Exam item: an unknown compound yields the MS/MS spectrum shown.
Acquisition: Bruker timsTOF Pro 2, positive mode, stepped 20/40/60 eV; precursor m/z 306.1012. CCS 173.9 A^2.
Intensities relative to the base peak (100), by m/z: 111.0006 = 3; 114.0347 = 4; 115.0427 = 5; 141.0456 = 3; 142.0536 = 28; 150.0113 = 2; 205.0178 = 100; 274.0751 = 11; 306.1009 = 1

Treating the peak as [M+H]+ leaves a neutral of 306.1012 - 1.0073 = 305.0939 Da.
Elemental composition C15H16ClN3O2 (+2.7 ppm, RDBE 9), picked from 49 formulas within 10 ppm.
What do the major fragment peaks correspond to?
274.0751 C14H13ClN3O+, loss of methanol (CH4O)
205.0178 C10H6ClN2O+, loss of C5H11NO
141.0456 C9H5N2+, loss of C6H12ClNO2
Annotation: COCC1(NC(=O)c2ccn(-c3ccc(Cl)cc3)n2)CC1, C15H16ClN3O2
